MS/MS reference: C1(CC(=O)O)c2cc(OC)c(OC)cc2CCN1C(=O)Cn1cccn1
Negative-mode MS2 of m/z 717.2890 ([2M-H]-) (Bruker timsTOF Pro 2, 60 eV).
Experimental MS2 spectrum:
STRONG, 30-100%	314.1519 [C17H20N3O3-]
MEDIUM, 5-30%	162.0690 [C8H8N3O-]; 177.0915 [C11H13O2-]; 358.1413 [C18H20N3O5-]; 124.0508 [C5H6N3O-]; 147.0449 [C9H7O2-]
WEAK, 0-5%	232.0985 [C13H14NO3-]
CCS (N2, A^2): 260.2
